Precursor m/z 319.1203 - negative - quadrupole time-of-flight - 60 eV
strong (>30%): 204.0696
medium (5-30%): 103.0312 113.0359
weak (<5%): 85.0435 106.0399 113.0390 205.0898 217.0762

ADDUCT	[M-H]-
CANDIDATE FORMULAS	C18H16N4O2 (+0.8 ppm), C9H23Cl2FN6O (-5.8 ppm), C9H19F3N4O5 (-9.9 ppm); 51 CHNOPSFCl formulas within 10 ppm
FORMULA	C18H16N4O2
RDBE	13
SMILES	CNC(=O)CNC(=O)c1cc(-c2cccnc2)nc2ccccc12
NAME	N-methyl-2-{[2-(pyridin-3-yl)quinolin-4-yl]formamido}acetamide
